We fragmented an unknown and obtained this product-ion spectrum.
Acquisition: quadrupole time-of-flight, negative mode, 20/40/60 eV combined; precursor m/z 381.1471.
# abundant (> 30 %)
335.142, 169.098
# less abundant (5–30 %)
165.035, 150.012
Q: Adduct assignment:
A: [M+HCOO]-
Q: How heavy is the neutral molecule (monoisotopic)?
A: 336.1485
Q: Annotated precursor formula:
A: C18H22FN2O6-
Q: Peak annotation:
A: 335.142 C17H20FN2O4-, 169.098 C8H13N2O2-, 165.035 C9H6FO2-, 150.012 C8H3FO2-
Q: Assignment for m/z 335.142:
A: C17H20FN2O4-
Q: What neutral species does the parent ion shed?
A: CH2O2 (formic acid from the adduct) to 335.142
Q: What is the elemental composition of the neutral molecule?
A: C17H21FN2O4
Q: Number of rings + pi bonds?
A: 8
Q: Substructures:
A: amide, methoxy, benzene ring, pyrrolidine, aryl fluoride
Q: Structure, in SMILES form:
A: COc1ccc(CC(=O)N2CC3COCCC3(C(N)=O)C2)cc1F
Q: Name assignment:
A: (3aR,7aR)-2-[2-(3-fluoro-4-methoxyphenyl)acetyl]-octahydropyrano[3,4-c]pyrrole-7a-carboxamide
